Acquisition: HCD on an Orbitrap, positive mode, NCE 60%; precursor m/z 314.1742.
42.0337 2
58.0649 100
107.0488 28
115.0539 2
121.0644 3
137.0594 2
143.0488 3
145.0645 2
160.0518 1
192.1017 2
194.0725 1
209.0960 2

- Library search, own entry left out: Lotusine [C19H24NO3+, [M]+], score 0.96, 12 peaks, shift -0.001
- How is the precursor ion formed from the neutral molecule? [M]+
- State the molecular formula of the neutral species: C19H24NO3+
- For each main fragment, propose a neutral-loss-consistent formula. 143.0488 C10H7O+; 107.0488 C7H7O+; 58.0649 C3H8N+
- To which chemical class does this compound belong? Isoquinolines and derivatives
- To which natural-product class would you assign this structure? Alkaloids / Tyrosine alkaloids / Isoquinoline alkaloids
- What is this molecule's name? Magnocurarine
- Annotation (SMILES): COc1cc2c(cc1O)C(Cc1ccc(O)cc1)[N+](C)(C)CC2
- Biological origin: Lindera megaphylla, Lindera angustifolia
